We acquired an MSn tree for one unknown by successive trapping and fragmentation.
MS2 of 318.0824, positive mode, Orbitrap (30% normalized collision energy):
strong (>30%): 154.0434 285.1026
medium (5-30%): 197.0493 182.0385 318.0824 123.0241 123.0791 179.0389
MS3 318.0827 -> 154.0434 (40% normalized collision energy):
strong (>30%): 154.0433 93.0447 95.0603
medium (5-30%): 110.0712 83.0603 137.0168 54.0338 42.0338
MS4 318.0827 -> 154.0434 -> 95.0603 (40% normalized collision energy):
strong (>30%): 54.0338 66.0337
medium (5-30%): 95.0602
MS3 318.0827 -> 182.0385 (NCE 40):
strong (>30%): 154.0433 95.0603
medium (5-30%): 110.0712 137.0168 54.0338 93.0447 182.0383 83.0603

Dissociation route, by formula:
C14H13FN5OS+ -(C8H5FN2O)-> C6H8N3S+ -(CHNS)-> C5H7N2+
- Ion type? [M+H]+
- Chemical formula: C14H12FN5OS
- SMILES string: c1(C)cc(N)nc(SCc2nnc(-c3ccc(F)cc3)o2)n1
